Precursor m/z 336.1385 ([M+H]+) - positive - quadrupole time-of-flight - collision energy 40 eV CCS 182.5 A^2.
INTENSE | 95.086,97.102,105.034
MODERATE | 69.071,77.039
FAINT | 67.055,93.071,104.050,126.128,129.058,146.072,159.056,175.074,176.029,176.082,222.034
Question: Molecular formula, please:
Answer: C16H21N3O3S
Question: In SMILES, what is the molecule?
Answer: O=S(=O)(CC1CCCCC1)NCc1noc(-c2ccccc2)n1
